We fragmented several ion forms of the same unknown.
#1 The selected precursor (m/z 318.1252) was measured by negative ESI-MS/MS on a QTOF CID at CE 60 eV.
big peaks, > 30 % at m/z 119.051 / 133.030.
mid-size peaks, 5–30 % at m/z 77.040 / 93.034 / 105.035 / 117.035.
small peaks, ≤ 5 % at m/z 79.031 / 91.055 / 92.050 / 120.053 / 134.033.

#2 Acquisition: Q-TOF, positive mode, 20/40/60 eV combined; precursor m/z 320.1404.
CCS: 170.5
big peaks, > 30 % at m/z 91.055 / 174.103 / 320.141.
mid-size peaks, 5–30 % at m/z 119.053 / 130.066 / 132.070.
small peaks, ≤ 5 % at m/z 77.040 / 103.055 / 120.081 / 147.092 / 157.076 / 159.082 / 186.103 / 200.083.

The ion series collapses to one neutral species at 319.1325 from 318.1252 as [M-H]-, 319.1331 from 320.1404 as [M+H]+.
Formula	C19H17N3O2
Fragments	from the [M-H]- precursor, 133.030 C8H5O2-; 119.051 C8H7O-; 117.035 C8H5O-; 93.034 C6H5O-; 77.040 C6H5-
Smiles	Cc1cnn(-c2ccccc2)c1NC(=O)C1COc2ccccc21
